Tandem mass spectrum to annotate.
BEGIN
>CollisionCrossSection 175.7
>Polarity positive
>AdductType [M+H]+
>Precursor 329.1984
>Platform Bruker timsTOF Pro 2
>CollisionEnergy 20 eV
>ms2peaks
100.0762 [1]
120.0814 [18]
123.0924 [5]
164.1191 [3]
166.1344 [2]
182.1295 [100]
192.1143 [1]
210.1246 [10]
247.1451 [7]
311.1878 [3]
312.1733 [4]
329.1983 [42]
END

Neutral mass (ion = [M+H]+): 329.1984 - 1.0073 = 328.1911 Da.
Even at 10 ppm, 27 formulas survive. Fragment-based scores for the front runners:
C15H25FN4O3 +0.2 ppm, 95%
C18H24N4O2 +3.6 ppm, 100%
C15H28N4O2S -6.6 ppm, 91%
C11H21FN10O +8.3 ppm, 97%
m/z 312.1733 is explained by C18H24N4O2 as C18H22N3O2+; no subformula of C11H21FN10O matches it.
Going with C18H24N4O2 here - most fragments fit it, +3.6 ppm off, RDBE 9.
Fragment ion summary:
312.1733 C18H22N3O2+, loss of ammonia (H3N)
247.1451 C14H19N2O2+, loss of C4H6N2
210.1246 C10H16N3O2+, loss of C8H9N
182.1295 C9H16N3O+, loss of C9H9NO
123.0924 C7H11N2+, loss of C11H14N2O2
120.0814 C8H10N+, loss of C10H15N3O2; phenylalanine immonium
Result: (2S)-2-amino-1-[2-methyl-2-(1-methyl-1H-pyrazol-4-yl)morpholin-4-yl]-3-phenylpropan-1-one | C18H24N4O2 | Cn1cc(C2(C)CN(C(=O)C(N)Cc3ccccc3)CCO2)cn1
